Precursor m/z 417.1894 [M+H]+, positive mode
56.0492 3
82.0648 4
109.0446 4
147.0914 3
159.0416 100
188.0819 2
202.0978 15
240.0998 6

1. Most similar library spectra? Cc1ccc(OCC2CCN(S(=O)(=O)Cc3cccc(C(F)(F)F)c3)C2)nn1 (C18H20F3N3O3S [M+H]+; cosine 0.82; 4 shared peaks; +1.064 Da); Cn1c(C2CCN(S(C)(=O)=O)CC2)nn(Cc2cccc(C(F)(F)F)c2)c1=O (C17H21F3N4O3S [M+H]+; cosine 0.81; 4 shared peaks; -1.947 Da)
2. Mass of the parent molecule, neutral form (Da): 416.1824
3. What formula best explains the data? C22H23F3N4O
4. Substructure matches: tertiary amine, benzene ring, piperidine, trifluoromethyl
5. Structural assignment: Cn1nc(C2CCN(Cc3cccc(C(F)(F)F)c3)CC2)n(-c2ccccc2)c1=O
6. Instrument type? Orbitrap ID-X
7. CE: NCE 60%
